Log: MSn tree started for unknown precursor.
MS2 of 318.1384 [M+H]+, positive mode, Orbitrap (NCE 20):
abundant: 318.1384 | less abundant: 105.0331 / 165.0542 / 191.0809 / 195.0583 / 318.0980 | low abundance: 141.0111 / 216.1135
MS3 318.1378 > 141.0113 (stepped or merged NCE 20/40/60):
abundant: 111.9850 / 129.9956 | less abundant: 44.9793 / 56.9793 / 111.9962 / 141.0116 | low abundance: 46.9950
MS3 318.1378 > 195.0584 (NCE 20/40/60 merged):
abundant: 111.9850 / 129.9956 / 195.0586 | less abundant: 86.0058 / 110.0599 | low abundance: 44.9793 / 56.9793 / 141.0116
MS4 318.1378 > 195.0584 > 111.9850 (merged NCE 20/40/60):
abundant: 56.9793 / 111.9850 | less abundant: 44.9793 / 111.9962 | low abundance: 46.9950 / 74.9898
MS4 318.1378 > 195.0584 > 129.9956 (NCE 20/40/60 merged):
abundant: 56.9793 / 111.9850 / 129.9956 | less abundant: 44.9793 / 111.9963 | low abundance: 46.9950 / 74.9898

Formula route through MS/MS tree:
C15H20N5OS+ -(C10H15N3)-> C5H5N2OS+
C15H20N5OS+ -(C6H9N3)-> C9H11N2OS+ -(C5H9N)-> C4H2NOS+
{"formula": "C15H19N5OS", "smiles": "s1cnc(C(=O)N2CCCC(N(C)c3ncc(C)cn3)C2)c1"}
